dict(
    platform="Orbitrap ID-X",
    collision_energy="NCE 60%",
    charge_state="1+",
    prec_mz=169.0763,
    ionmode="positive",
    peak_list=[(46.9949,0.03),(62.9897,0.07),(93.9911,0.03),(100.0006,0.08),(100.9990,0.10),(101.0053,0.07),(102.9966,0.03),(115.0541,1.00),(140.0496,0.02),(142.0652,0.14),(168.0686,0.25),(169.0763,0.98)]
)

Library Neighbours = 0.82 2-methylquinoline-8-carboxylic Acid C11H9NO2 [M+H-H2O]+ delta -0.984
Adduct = [M+H]+
Neutral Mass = 168.0687
Candidate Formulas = C11H8N2 (+1.6 ppm)
Formula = C11H8N2
Class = Indoles and derivatives / Pyridoindoles
Smiles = c1ccc2c(c1)[nH]c1cnccc12
Name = 9H-Pyrido[3,4-B]indole
Reported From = Streptomyces nigra, Eurycoma longifolia, Tribulus terrestris and others
